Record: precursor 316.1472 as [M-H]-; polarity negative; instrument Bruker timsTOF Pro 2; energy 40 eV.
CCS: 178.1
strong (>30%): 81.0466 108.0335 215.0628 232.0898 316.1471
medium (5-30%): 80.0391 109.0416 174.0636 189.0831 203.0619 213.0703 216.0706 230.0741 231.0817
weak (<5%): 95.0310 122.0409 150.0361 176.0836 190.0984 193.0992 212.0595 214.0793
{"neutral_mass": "317.1540", "precursor_ion": "C17H19FN3O2-", "fragments": "232.0898 C12H11FN3O-; 230.0741 C12H9FN3O-; 216.0706 C12H9FN2O-; 215.0628 C12H8FN2O-; 214.0793 C12H9FN3-", "formula": "C17H20FN3O2", "smiles": "Cc1nc(C(=O)N(Cc2ccc(F)cc2)C2CCOCC2)c[nH]1"}
